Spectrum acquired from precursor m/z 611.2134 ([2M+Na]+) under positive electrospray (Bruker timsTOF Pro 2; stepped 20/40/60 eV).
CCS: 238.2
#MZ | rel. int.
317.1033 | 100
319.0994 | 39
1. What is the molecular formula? C15H19ClN2O2
